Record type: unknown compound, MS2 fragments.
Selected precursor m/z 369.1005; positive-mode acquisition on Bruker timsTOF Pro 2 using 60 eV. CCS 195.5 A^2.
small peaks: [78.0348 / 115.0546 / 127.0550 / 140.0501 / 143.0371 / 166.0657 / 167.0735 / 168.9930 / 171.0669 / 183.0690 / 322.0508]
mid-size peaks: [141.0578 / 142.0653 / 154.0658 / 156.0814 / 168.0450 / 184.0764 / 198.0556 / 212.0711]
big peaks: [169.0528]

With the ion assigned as [M+H]+, the free molecule has mass 369.1005 - 1.0073 = 368.0932.
For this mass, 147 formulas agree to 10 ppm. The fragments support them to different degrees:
C15H14F2N4O5 0.0 ppm, 100%
C20H17ClN2O3 +1.2 ppm, 100%
C19H17N2O4P +1.7 ppm, 100%
Same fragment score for C20H17ClN2O3 and C15H14F2N4O5; reported formula C20H17ClN2O3 (error +1.2 ppm, RDBE 13).
Key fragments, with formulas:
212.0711 C13H10NO2+, loss of C7H8ClNO
198.0556 C12H8NO2+, loss of C8H10ClNO
184.0764 C12H10NO+, loss of C8H8ClNO2
168.0450 C11H6NO+, loss of C9H12ClNO2
156.0814 C11H10N+, loss of C9H8ClNO3
154.0658 C11H8N+, loss of C9H10ClNO3
142.0653 C10H8N+, loss of C10H10ClNO3
141.0578 C10H7N+, loss of C10H11ClNO3
Pieces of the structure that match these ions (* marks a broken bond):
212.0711 *C(=O)c1ccc(OC)c(-c2ccccn2)c1
198.0556 *Oc1ccc(C(*)=O)cc1-c1ccccn1
184.0764 *c1ccc(OC)c(-c2ccccn2)c1
168.0450 *Oc1ccc(*)cc1-c1ccccn1
Final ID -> COc1ccc(Cl)cc1NC(=O)c1ccc(OC)c(-c2ccccn2)c1 | C20H17ClN2O3
